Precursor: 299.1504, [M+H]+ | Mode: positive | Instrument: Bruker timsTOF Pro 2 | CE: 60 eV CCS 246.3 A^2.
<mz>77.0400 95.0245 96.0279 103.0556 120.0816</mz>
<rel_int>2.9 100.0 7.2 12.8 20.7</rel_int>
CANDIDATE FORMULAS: C16H18N4O2 (+0.5 ppm), C12H23FO7 (+1.1 ppm), C16H26OS2 (+2.1 ppm), C10H24Cl2N6 (-2.8 ppm), C10H23ClN4O4 (+7.9 ppm); 29 CHNOPSFCl formulas within 10 ppm
FORMULA: C16H18N4O2
PRECURSOR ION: C16H19N4O2+
DIAGNOSTIC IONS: 120.0816 = phenylalanine immonium; 77.0400 = phenyl
RDBE: 10
SMILES: c1cccc(CC(NC(=O)c2cc[nH]n2)C(=O)NC2CC2)c1
